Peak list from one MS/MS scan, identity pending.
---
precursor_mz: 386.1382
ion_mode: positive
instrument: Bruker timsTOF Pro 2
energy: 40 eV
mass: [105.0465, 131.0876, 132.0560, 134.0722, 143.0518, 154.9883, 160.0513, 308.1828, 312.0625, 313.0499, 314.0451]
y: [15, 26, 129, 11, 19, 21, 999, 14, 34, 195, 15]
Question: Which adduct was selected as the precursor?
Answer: [M+H]+
Question: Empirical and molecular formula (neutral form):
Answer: C19H20ClN5O2
Question: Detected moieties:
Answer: amide, benzene ring, pyridine, imidazole, aryl chloride
Question: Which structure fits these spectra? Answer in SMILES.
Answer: CC(C)CNC(=O)c1ccc(NC(=O)c2cncc3ncn(C)c23)cc1Cl
Question: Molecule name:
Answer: N-{3-chloro-4-[(2-methylpropyl)carbamoyl]phenyl}-1-methyl-1H-imidazo[4,5-c]pyridine-7-carboxamide
